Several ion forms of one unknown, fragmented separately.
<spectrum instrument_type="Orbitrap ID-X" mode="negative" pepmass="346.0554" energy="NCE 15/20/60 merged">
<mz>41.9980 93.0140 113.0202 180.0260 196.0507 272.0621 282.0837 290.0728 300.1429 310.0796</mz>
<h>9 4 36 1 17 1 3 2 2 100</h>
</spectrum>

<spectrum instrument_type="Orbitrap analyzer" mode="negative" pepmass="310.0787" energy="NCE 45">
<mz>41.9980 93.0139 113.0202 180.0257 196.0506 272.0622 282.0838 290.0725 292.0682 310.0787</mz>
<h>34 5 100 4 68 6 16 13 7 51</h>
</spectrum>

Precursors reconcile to 311.0860 from 346.0554 as [M+Cl]-; 311.0860 from 310.0787 as [M-H]-.
- From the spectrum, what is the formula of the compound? C17H11F2N3O
- Peak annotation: from the [M-H]- precursor, 290.0725 C17H9FN3O-, 282.0838 C16H10F2N3-, 196.0506 C11H6N3O-, 113.0202 C6H3F2-, 41.9980 CNO-
- Annotated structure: O=C(Nc1cnc(-c2ccccc2)nc1)c1ccc(F)c(F)c1
